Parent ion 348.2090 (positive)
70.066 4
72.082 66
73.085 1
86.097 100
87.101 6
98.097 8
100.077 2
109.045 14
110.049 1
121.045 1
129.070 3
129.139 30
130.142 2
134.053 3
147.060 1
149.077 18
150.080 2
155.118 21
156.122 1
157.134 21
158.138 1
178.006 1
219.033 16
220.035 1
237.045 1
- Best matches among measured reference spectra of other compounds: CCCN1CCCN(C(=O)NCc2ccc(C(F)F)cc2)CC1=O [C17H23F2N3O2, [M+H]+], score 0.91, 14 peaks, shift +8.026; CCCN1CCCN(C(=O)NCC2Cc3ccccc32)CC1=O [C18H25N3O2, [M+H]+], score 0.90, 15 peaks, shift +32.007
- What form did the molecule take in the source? [M+H]+
- Provide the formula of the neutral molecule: C19H26FN3O2
- Assign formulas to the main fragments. 157.134 C8H17N2O+, 155.118 C8H15N2O+, 149.077 C10H10F+, 129.139 C7H17N2+, 109.045 C7H6F+, 98.097 C6H12N+, 86.097 C5H12N+, 72.082 C4H10N+
- Anything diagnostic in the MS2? 109.045 = fluorobenzyl
- Translate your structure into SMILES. CCCN1CCCN(C(=O)NC2CC(c3ccccc3F)C2)CC1=O
- Instrument: Bruker timsTOF Pro 2
- Collision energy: 40 eV
- Collision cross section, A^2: 188.6
